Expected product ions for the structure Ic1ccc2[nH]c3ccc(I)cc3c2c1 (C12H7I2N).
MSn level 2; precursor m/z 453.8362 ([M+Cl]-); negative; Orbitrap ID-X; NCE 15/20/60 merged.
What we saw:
126.9043 100
417.8596 30
